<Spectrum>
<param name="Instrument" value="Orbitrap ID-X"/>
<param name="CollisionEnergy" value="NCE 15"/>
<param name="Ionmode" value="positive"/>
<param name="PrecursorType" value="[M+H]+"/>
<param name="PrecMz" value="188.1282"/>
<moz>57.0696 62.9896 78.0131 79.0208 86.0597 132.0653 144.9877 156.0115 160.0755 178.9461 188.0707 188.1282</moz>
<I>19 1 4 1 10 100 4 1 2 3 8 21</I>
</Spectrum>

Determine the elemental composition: C9H17NO3
Annotated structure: CC(C)(C)OC1CNC(C(=O)O)C1
Exam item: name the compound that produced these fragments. H-Hyp(tBu)-OH
